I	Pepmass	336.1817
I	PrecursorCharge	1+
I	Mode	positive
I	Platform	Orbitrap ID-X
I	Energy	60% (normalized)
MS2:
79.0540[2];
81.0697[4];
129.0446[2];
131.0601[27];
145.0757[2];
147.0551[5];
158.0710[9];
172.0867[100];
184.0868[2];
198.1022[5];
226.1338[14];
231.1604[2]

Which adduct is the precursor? [M+H]+
Formula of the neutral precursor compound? C19H21N5O
What's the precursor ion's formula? C19H22N5O+
Major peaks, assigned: 226.1338 C14H16N3+, 198.1022 C12H12N3+, 172.0867 C10H10N3+, 158.0710 C9H8N3+, 131.0601 C8H7N2+
Resolved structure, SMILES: Cc1cnc(OCC2CCCN(c3cnc4ccccc4n3)C2)nc1
